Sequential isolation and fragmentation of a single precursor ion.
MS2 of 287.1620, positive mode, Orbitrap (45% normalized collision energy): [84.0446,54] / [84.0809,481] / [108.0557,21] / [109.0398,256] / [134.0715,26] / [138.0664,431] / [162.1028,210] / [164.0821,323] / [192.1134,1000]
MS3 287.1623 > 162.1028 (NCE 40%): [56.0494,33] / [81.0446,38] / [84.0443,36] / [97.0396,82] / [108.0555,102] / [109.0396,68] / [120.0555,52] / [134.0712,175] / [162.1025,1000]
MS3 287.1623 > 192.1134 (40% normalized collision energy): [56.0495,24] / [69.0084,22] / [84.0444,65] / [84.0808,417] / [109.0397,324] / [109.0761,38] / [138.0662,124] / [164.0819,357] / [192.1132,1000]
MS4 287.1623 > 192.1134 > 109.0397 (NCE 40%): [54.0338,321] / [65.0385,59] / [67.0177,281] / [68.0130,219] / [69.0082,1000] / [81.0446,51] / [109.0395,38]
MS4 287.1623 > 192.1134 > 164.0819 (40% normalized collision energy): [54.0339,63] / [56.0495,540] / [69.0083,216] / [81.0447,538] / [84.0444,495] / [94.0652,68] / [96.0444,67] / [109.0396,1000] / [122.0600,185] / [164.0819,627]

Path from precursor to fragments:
C14H19N6O+ -(C5H7N3O)-> C9H12N3+
C14H19N6O+ -(C4H5N3)-> C10H14N3O+ -(C5H9N)-> C5H5N2O+
C14H19N6O+ -(C4H5N3)-> C10H14N3O+ -(C2H4)-> C8H10N3O+
1. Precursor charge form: [M+H]+
2. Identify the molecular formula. C14H18N6O
3. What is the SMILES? Cc1cc(=O)[nH]c(N2CCCC(Nc3cnccn3)C2)n1
